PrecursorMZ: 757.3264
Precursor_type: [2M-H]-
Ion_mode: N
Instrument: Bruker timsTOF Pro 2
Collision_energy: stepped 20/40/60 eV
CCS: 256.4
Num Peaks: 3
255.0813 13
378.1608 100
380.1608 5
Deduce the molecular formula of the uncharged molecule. C17H25N5O3S
What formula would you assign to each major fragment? 378.1608 C17H24N5O3S-
RDBE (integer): 8
